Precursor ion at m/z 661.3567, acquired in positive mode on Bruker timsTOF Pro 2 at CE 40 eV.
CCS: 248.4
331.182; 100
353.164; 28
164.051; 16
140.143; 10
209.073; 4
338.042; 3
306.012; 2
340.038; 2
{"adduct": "[2M+H]+", "formula": "C19H23FN2O2", "fragments": "331.182 C19H24FN2O2+, 164.051 C9H7FNO+, 140.143 C9H18N+", "groups": "amide; lactam; benzene ring; piperidine; aryl fluoride", "smiles": "C12CCCCC1N(C(=O)C1CC(=O)Nc3cc(F)ccc31)CCC2"}
